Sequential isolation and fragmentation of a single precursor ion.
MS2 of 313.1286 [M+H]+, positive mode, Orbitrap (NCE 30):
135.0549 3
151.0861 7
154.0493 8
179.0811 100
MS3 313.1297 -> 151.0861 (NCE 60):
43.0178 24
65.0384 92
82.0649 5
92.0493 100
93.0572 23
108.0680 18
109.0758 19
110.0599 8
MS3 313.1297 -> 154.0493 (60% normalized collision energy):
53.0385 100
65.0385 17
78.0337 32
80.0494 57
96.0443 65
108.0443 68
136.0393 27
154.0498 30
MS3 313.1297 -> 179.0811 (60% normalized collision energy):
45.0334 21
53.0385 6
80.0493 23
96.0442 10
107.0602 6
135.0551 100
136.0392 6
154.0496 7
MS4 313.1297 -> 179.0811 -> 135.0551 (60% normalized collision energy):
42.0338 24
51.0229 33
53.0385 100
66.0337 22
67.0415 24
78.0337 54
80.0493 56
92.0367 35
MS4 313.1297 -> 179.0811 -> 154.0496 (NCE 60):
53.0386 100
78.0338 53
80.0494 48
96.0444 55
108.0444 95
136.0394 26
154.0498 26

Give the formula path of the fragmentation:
C16H17N4O3+ -(C8H6N2O2)-> C8H11N2O+
C16H17N4O3+ -(C7H6N2O)-> C9H11N2O2+ -(C2H4O)-> C7H7N2O+
{"formula": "C16H16N4O3", "smiles": "Cn1cccc(C(=O)NCCn2cc(-c3ccco3)cn2)c1=O"}
